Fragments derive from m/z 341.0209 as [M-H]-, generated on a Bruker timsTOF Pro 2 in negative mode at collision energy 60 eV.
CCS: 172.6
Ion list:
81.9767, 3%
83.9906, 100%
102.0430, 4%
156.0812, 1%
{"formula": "C14H15ClN2O2S2", "smiles": "O=S(=O)(NC1(c2nccs2)CCCC1)c1ccc(Cl)cc1"}
